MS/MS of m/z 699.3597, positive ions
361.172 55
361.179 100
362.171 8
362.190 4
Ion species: [2M+Na]+
Molecular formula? C18H22N6O
MS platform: Bruker timsTOF Pro 2
Energy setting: 20 eV
CCS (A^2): 279.1
